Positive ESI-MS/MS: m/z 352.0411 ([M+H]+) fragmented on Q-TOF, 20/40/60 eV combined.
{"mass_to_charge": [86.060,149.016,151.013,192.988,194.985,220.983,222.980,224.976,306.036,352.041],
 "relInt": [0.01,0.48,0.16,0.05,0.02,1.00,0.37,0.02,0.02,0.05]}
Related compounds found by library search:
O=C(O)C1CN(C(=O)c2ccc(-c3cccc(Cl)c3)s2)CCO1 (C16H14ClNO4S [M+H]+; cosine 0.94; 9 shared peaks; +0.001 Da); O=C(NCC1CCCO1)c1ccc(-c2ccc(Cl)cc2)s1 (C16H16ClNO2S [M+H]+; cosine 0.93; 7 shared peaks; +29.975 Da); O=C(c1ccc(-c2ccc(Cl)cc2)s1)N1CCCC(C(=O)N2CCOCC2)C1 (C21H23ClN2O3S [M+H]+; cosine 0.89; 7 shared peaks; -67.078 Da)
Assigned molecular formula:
C16H14ClNO4S
How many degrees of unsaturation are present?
10
Which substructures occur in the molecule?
carboxylic acid, amide, benzene ring, morpholine, thiophene, aryl chloride
Output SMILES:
O=C(O)C1CN(C(=O)c2ccc(-c3ccc(Cl)cc3)s2)CCO1
